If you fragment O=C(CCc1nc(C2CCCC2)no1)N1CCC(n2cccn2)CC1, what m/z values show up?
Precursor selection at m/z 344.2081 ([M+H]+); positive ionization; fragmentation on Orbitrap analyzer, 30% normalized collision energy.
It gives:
strong (>30%): 165.066 [C8H9N2O2+] 234.124 [C12H16N3O2+]
medium (5-30%): 152.118 [C8H14N3+] 193.097 [C10H13N2O2+] 179.070 [C8H9N3O2+] 125.035 [C5H5N2O2+] 84.081 [C5H10N+] 100.039 94.065 [C6H8N+] 166.087 206.129 [C11H16N3O+] 138.092 [C8H12NO+] 69.070 [C5H9+] 344.208 [C18H26N5O2+] 137.071 [C7H9N2O+]
weak (<5%): 135.091
